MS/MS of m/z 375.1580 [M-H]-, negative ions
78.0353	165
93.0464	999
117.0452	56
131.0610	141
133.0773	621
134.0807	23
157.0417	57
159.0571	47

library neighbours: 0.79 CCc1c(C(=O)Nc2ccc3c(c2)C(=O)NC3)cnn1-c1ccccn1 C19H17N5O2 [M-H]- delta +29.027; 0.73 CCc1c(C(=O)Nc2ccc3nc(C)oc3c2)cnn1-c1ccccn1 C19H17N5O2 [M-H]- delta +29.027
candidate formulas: C20H20N6O2 (+1.3 ppm), C17H26F6S (-1.8 ppm), C19H27F3O2S (-8.3 ppm), C9H26Cl2N10O2 (+9.4 ppm); 94 CHNOPSFCl formulas within 10 ppm
formula: C20H20N6O2
fragments: 157.0417 C9H5N2O-, 133.0773 C8H9N2-, 131.0610 C8H7N2-, 93.0464 C5H5N2-, 78.0353 C5H4N-
groups: amide, urea, benzene ring, pyridine, pyrazole
smiles: CCc1c(C(=O)Nc2ccc3c(c2)N(C(N)=O)CC3)cnn1-c1ccccn1
instrument: Bruker timsTOF Pro 2
collision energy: 60 eV
ccs: 199.2
